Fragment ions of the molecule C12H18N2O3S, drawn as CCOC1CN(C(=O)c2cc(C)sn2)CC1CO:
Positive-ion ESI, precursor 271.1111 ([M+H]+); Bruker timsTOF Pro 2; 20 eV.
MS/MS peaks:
[82.0659 | 0.11 C5H8N+ / 83.0498 | 0.14 C5H7O+ / 98.0065 | 0.04 C4H4NS+ / 126.0014 | 0.87 C5H4NOS+ / 143.0279 | 0.02 C5H7N2OS+ / 155.0279 | 0.10 C6H7N2OS+ / 179.0643 | 0.05 C9H11N2S+ / 195.0590 | 0.22 C9H11N2OS+ / 207.0591 | 0.30 C10H11N2OS+ / 225.0696 | 0.50 C10H13N2O2S+ / 271.1116 | 1.00 C12H19N2O3S+]
CCS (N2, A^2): 160.7
